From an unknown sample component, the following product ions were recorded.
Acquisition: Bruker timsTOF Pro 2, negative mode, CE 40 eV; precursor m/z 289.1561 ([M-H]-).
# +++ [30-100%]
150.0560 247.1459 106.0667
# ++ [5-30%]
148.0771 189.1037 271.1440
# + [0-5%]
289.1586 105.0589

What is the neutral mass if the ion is [M-H]-? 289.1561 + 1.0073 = 290.1634 Da.
At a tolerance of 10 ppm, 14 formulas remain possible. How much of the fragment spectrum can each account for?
C16H22N2O3 +1.2 ppm, 100%
C9H22N8OS -1.2 ppm, 91%
C11H23ClN6O +4.1 ppm, 87%
C10H23N6O2P +4.7 ppm, 100%
C9H19FN8O2 +6.5 ppm, 100%
Equal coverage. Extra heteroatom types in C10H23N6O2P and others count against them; C16H22N2O3 stands (+1.2 ppm, RDBE 7).
Peak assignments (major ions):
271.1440 C16H19N2O2-, loss of water (H2O)
247.1459 C14H19N2O2-, loss of ketene (C2H2O)
189.1037 C11H13N2O-, loss of C5H8O2
148.0771 C9H10NO-, loss of C7H11NO2
106.0667 C7H8N-, loss of C9H13NO3
Q: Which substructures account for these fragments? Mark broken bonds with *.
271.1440 *C(C)CN(CC(*)C)C(=O)c1ccc(C)c(NC(C)=O)c1
247.1459 *Nc1cc(C(=O)N2CC(C)OC(C)C2)ccc1C
148.0771 *c1ccc(C)c(NC(C)=O)c1
106.0667 *Nc1cc(*)ccc1C
The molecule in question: N-[5-(2,6-dimethylmorpholine-4-carbonyl)-2-methylphenyl]acetamide (C16H22N2O3), SMILES CC(=O)Nc1cc(C(=O)N2CC(C)OC(C)C2)ccc1C.
